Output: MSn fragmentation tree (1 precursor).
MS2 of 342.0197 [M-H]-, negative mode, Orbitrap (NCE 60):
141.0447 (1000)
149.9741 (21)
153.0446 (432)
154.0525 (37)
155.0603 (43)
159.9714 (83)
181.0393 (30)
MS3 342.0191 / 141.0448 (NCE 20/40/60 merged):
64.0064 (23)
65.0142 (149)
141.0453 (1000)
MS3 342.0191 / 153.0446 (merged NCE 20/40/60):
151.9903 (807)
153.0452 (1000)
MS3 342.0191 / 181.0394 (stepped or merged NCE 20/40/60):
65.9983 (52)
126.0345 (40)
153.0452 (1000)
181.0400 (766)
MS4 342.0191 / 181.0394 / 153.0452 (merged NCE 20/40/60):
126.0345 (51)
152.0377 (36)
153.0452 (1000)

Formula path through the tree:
C17H10Cl2N3O-, minus C8H5Cl2NO gives C9H5N2-
C17H10Cl2N3O-, minus C7H5Cl2NO gives C10H5N2-
C17H10Cl2N3O-, minus C6H5Cl2N gives C11H5N2O-, minus CO gives C10H5N2-
1. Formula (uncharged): C17H11Cl2N3O
2. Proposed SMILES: N#Cc1cn(CC(=O)Nc2cccc(Cl)c2Cl)c2ccccc12
